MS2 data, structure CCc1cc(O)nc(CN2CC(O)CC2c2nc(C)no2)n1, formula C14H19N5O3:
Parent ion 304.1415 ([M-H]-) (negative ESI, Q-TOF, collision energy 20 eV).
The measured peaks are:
(137.072,100);
(164.083,17);
(176.082,8);
(192.113,3);
(202.099,19);
(220.110,78);
(245.107,2);
(304.142,35)
CCS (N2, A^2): 177.3
